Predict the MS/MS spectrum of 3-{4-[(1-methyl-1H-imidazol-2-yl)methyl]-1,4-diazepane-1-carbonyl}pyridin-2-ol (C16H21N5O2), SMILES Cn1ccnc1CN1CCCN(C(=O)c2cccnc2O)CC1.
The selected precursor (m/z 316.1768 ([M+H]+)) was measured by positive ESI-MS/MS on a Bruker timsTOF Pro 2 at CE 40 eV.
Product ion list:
# LARGE
95.061 122.024 191.082
# MEDIUM
113.108 165.066 179.082 234.124
# SMALL
70.065 112.100 151.050
CCS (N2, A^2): 167.8
